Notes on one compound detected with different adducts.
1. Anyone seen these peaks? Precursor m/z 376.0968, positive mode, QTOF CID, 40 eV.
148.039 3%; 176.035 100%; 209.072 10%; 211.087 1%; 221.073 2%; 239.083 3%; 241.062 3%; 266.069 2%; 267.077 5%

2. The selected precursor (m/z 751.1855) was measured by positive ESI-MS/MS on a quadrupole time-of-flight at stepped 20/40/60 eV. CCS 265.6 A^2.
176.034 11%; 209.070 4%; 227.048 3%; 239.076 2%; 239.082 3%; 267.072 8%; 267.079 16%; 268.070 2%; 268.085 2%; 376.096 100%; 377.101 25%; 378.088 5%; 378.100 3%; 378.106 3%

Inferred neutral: 375.0895 from 376.0968 as [M+H]+; 375.0891 from 751.1855 as [2M+H]+
Q: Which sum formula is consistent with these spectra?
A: C17H17N3O5S
Q: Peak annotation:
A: from the [2M+H]+ precursor, 376.096 C17H18N3O5S+; 176.034 C9H6NO3+
Q: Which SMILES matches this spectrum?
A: N1C(=O)COc2cc(C(=O)Nc3cccc(S(=O)(=O)N(C)C)c3)ccc21
